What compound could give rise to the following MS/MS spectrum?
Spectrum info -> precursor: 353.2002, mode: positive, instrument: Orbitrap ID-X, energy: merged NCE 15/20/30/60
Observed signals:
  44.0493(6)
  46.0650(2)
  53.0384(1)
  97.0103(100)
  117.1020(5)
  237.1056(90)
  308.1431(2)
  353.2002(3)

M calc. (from [M+H]+): 353.2002 - 1.0073 = 352.1929 Da
Taking C17H28N4O2S from the 16 candidates at 5 ppm (-1.1 ppm error, RDBE 6).
Main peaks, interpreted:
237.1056 C12H17N2OS+, loss of C5H12N2O
117.1020 C5H13N2O+, loss of C12H16N2OS
97.0103 C5H5S+, loss of C12H24N4O2
44.0493 C2H6N+, loss of C15H23N3O2S
Fragmentation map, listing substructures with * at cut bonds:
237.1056 *C(=O)NCC1CCN(Cc2cccs2)CC1
117.1020 *NC(C)C(=O)N(C)C
97.0103 *Cc1cccs1
Annotation: CC(NC(=O)NCC1CCN(Cc2cccs2)CC1)C(=O)N(C)C, C17H28N4O2S
